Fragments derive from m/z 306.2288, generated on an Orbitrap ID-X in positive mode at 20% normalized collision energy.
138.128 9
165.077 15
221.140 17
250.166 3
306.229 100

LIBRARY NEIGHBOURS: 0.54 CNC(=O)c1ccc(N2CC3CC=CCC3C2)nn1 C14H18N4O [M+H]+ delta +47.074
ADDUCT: [M+H]+
FORMULA: C16H27N5O
PRECURSOR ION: C16H28N5O+
NEUTRAL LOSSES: C5H11N (piperidine) to 221.140
RDBE: 6
SMILES: C(=O)(NC1CC(N2CCCCC2)C1)c1ncn(C(C)(C)C)n1
